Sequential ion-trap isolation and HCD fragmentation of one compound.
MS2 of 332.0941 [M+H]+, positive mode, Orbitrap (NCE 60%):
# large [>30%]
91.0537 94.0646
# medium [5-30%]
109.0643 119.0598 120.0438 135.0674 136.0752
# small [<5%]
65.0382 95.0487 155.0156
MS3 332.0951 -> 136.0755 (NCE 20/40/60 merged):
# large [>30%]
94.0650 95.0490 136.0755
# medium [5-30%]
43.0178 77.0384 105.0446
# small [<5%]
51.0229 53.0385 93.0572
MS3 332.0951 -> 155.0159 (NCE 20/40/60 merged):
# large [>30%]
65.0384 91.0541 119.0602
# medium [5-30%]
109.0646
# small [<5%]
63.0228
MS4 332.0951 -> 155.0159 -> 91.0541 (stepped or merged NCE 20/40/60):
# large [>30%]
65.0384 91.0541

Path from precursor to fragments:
C17H18NO4S+ -(C9H8O3S)-> C8H10NO+
C17H18NO4S+ -(C10H11NO2)-> C7H7O2S+ -(O2S)-> C7H7+
Q: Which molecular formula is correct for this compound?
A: C17H17NO4S
Q: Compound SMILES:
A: CC(=O)Nc1ccc(C(=O)CS(=O)(=O)c2ccc(C)cc2)cc1
